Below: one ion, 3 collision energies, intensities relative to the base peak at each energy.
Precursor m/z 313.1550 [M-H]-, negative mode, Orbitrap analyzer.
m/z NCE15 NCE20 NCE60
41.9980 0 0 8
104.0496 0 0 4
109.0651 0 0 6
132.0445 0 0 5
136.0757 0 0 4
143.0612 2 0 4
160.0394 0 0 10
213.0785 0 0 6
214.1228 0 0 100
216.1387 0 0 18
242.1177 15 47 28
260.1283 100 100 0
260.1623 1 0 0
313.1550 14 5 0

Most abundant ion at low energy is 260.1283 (C15H18NO3-); at high energy it is 214.1228 (C14H16NO-).
Fragments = 260.1283 C15H18NO3-; 242.1177 C15H16NO2-; 216.1387 C14H18NO-; 214.1228 C14H16NO-
Formula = C18H22N2O3
Smiles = N#CCCN(Cc1ccccc1)C(=O)C1CCCCC1C(=O)O
Name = 2-{[benzyl(2-cyanoethyl)amino]carbonyl}cyclohexanecarboxylic acid
